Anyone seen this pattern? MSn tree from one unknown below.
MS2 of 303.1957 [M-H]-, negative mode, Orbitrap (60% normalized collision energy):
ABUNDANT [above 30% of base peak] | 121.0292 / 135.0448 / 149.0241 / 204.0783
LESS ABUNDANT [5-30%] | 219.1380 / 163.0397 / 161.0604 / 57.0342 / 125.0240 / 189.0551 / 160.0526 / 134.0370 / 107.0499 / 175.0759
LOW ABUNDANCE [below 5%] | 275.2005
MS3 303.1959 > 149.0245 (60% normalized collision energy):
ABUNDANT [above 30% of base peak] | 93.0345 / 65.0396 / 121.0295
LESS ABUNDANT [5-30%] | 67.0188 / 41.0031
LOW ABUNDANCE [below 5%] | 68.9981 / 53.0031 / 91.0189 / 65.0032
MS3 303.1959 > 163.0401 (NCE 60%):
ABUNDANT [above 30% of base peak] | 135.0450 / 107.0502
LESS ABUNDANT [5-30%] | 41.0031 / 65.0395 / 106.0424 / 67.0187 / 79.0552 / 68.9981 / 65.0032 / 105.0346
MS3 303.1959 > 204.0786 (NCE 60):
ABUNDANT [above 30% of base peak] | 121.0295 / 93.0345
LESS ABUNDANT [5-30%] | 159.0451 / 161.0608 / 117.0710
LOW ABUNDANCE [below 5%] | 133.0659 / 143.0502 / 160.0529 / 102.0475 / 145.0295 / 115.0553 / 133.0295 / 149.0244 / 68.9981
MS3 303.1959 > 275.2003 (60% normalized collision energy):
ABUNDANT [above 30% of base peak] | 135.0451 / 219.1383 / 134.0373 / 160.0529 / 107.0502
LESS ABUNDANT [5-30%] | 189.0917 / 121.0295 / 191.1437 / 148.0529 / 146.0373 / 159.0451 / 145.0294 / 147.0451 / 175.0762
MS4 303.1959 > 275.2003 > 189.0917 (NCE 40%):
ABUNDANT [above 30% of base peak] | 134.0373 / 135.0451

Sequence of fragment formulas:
C19H27O3- -(C11H22)-> C8H5O3-
C19H27O3- -(C10H20)-> C9H7O3-
C19H27O3- -(C7H15)-> C12H12O3-
C19H27O3- -(CO)-> C18H27O2- -(C6H14)-> C12H13O2-
1. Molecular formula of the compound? C19H28O3
2. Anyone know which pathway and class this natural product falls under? Polyketides; Aromatic polyketides
3. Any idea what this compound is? Flavoglaucin
4. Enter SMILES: C(=O)c1c(O)c(CC=C(C)C)cc(O)c1CCCCCCC
